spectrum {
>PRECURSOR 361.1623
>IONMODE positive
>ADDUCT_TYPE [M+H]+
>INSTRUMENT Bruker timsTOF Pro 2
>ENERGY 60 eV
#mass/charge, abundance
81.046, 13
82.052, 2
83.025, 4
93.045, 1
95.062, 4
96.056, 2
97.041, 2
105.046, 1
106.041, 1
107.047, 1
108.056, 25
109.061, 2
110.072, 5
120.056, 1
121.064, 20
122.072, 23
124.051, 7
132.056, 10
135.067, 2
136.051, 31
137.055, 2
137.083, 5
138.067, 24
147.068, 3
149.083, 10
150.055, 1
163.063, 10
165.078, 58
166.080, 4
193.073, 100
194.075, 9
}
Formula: C16H20N6O4
Smiles: Cn1cnc2c1c(=O)n(CC(=O)NC1CCN(C3CC3)C1=O)c(=O)n2C
Name: N-(1-cyclopropyl-2-oxopyrrolidin-3-yl)-2-(3,7-dimethyl-2,6-dioxo-2,3,6,7-tetrahydro-1H-purin-1-yl)acetamide
